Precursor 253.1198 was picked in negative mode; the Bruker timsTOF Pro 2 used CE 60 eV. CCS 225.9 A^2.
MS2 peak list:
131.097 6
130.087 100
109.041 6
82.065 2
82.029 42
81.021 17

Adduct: [M-H]-
Neutral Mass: 254.1267
Precursor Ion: C12H17N2O4-
Fragments: 130.087 C6H12NO2-; 109.041 C5H5N2O-; 82.029 C4H4NO-
Formula: C12H18N2O4
Rdbe: 5
Groups: carboxylic acid; amide
Smiles: C(C(=O)NC(C(=O)O)C(C)CC)c1cc(C)on1
Name: (2S,3S)-3-methyl-2-[2-(5-methyl-1,2-oxazol-3-yl)acetamido]pentanoic acid
